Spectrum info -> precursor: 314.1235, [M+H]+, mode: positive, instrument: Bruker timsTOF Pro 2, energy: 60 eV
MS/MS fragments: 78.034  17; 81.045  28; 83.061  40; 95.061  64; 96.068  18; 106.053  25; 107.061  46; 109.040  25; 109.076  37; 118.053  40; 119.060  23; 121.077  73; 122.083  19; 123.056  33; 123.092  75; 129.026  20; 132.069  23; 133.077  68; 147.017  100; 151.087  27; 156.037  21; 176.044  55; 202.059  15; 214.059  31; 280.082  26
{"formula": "C13H14F3N5O", "smiles": "Cn1ccnc1C1OCCC1Nc1nccc(C(F)(F)F)n1", "name": "N-[(2S,3S)-2-(1-methyl-1H-imidazol-2-yl)oxolan-3-yl]-4-(trifluoromethyl)pyrimidin-2-amine"}
